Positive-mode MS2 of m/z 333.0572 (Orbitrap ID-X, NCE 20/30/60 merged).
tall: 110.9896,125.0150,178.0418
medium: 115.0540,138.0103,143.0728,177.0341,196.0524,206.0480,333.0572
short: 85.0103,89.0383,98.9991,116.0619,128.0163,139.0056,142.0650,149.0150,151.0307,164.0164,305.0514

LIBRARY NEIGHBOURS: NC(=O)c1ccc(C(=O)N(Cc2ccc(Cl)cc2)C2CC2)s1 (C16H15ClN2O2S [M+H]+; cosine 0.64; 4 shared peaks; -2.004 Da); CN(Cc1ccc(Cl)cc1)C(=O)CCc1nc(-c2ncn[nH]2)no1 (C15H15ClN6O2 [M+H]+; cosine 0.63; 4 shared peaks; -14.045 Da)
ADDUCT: [M+H]+
FORMULA: C15H13ClN4OS
FRAGMENTS: 206.0480 C10H9ClN3+, 125.0150 C7H6Cl+, 110.9896 C5H3OS+
GROUPS: amide, benzene ring, thiophene, aryl chloride
SMILES: O=C(NCc1cn(Cc2ccccc2Cl)nn1)c1cccs1
